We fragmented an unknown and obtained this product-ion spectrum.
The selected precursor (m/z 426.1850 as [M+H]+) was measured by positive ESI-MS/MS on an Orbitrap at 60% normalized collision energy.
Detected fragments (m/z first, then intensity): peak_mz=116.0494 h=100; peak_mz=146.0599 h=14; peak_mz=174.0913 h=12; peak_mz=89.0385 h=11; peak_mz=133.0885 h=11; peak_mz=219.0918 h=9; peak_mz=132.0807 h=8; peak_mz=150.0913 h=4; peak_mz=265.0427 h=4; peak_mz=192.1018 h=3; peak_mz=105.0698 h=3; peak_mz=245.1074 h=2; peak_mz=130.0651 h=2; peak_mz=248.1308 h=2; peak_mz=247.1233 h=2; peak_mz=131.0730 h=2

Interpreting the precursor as [M+H]+ gives M = 426.1850 - 1.0073, i.e. 425.1777 Da.
Neutral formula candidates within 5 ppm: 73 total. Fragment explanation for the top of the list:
C21H21F2N7O +0.4 ppm, 97%
C14H29FN7O3PS +0.7 ppm, 100%
C23H27N3O3S +1.0 ppm, 100%
C15H23N9O6 +1.4 ppm, 93%
C13H25F2N9O3S +1.9 ppm, 99%
Result: C23H27N3O3S (+1.0 ppm, RDBE 12). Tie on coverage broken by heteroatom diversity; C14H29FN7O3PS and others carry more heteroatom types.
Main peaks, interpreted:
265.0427 C15H9N2OS+, loss of C8H19NO2
174.0913 C11H12NO+, loss of C12H16N2O2S
146.0599 C9H8NO+, loss of C14H20N2O2S
133.0885 C9H11N+, loss of C14H17N2O3S
132.0807 C9H10N+, loss of C14H18N2O3S
116.0494 C8H6N+, loss of C15H22N2O3S
89.0385 C7H5+, loss of C16H23N3O3S
Annotation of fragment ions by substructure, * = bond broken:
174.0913 *c1ccc2c(c1)N(C(C)=O)CCC2
133.0885 *c1ccc2c(c1)N(*)CCC2
132.0807 *c1ccc2c(c1)N(*)CCC2
116.0494 *Cc1ccc(C#N)cc1
Formula C23H27N3O3S - structure CC(=O)N1CCCc2ccc(S(=O)(=O)N(Cc3ccc(C#N)cc3)CC(C)C)cc21.
